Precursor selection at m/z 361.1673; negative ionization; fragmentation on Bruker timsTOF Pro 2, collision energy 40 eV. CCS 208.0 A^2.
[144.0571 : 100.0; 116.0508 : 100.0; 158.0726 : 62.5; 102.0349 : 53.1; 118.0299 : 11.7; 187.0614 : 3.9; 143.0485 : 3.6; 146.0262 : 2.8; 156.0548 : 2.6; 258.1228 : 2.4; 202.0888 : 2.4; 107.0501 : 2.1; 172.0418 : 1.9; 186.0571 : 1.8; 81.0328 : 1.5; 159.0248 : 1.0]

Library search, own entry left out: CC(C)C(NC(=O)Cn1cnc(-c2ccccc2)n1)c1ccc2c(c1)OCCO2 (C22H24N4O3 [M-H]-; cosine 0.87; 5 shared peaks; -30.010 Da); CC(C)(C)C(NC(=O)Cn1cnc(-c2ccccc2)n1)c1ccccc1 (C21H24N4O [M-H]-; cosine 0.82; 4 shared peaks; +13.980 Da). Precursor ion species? [M-H]-. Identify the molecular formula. C21H22N4O2. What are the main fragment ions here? 158.0726 C9H8N3-, 144.0571 C8H6N3-, 116.0508 C8H6N-. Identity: N-[cyclopropyl(4-methoxyphenyl)methyl]-2-(3-phenyl-1H-1,2,4-triazol-1-yl)acetamide. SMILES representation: COc1ccc(C(NC(=O)Cn2cnc(-c3ccccc3)n2)C2CC2)cc1.
